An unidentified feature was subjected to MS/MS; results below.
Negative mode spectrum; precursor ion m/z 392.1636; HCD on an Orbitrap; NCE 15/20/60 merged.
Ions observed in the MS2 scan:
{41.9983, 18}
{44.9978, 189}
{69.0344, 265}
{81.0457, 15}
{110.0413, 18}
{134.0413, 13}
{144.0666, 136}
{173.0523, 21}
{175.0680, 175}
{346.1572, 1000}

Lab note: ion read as [M+HCOO]-, so M = 392.1636 - 44.9982 = 347.1654 Da.
Formula: C18H22FN3O3, +2.5 ppm, RDBE 9 (one of 27 candidates at 5 ppm).
The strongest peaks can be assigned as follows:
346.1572 C18H21FN3O3-, loss of formic acid from the adduct (CH2O2)
175.0680 C10H8FN2-, loss of C9H15NO5
144.0666 C6H10NO3-, loss of C13H13FN2O2
69.0344 C4H5O-, loss of C15H18FN3O4
For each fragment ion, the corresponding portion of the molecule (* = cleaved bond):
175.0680 *c1cnn(-c2ccc(F)cc2)c1C
144.0666 *NC(=O)C1(O)CCOCC1
69.0344 *CCOCC*
Everything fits Cc1c(C(C)NC(=O)C2(O)CCOCC2)cnn1-c1ccc(F)cc1, a C18H22FN3O3 molecule.
